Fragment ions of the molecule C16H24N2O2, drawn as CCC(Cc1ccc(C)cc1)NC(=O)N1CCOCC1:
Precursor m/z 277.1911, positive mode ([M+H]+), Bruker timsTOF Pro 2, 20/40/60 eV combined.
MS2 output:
70.029 0.02, 70.066 0.04, 77.039 0.10, 79.055 0.10, 88.076 0.50, 103.055 0.08,
105.070 1.00, 114.055 0.11, 131.082 0.10, 147.118 0.03, 277.192 0.19
